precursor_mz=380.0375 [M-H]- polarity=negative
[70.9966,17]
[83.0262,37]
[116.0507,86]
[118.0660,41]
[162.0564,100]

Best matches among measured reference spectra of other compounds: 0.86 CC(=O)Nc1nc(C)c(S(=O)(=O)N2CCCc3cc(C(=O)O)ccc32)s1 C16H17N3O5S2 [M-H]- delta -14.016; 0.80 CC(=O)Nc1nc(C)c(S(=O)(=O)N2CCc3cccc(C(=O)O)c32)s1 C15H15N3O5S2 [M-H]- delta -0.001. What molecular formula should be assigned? C15H15N3O5S2. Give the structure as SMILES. O=S(=O)(c1sc(NC(C)=O)nc1C)N1c2ccccc2CC1C(=O)O. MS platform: Bruker timsTOF Pro 2. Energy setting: 60 eV. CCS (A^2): 179.1.
